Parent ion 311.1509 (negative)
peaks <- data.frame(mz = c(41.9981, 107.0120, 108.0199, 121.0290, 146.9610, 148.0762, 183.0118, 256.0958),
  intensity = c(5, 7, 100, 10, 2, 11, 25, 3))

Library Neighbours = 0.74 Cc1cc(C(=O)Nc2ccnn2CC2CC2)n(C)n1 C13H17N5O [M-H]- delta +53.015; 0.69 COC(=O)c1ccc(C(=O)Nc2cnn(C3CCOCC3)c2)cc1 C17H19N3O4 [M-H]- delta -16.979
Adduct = [M-H]-
Formula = C17H20N4O2
Smiles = CN(C)C(=O)c1ccc(C(=O)Nc2cnn(CC3CC3)c2)cc1
Instrument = Orbitrap ID-X
Collision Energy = NCE 60
